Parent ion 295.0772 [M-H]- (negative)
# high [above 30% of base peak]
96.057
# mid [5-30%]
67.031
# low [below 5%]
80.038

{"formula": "C13H14ClFN4O", "fragments": "80.038 C4H4N2-; 67.031 C3H3N2-", "smiles": "CC(NC(=O)NCc1cc[nH]n1)c1ccc(Cl)c(F)c1", "name": "1-[1-(4-chloro-3-fluorophenyl)ethyl]-3-[(1H-pyrazol-3-yl)methyl]urea", "instrument": "Bruker timsTOF Pro 2", "collision_energy": "40 eV", "ccs": "165.1"}
